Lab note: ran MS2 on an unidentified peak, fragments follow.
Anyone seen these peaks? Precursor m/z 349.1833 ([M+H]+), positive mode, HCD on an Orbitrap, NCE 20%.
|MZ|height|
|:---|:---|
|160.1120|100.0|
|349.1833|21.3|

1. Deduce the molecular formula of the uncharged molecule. C18H22F2N4O
2. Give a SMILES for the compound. CN(C(=O)c1ccnn1CC(F)F)C1CCCN(c2ccccc2)C1
